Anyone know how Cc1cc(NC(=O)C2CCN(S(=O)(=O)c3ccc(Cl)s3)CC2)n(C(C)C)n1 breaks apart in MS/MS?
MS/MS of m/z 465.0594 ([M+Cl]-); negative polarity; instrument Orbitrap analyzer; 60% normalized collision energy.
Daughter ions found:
80.980 9
96.056 5 C4H6N3-
116.956 32 C4H2ClS-
159.952 65
180.918 7
195.929 100
